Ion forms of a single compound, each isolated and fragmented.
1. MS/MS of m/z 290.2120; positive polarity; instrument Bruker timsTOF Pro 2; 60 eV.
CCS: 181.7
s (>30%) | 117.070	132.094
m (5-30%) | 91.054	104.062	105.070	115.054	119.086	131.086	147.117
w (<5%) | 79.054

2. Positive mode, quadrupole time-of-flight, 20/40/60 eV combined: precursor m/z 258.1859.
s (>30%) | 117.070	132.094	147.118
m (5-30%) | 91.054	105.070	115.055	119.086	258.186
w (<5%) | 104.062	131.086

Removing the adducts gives 289.2047 from 290.2120 as [M+H]+; 289.2048 from 258.1859 as [M+H-CH3OH]+.
Provide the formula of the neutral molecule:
C18H27NO2
Main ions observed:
from the [M+H-CH3OH]+ precursor, 147.118 C11H15+, 132.094 C10H12+, 119.086 C9H11+, 117.070 C9H9+, 91.054 C7H7+
Deduced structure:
COC1(CC(=O)NCc2ccc(C(C)(C)C)cc2)CCC1
What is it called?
N-[(4-tert-butylphenyl)methyl]-2-(1-methoxycyclobutyl)acetamide
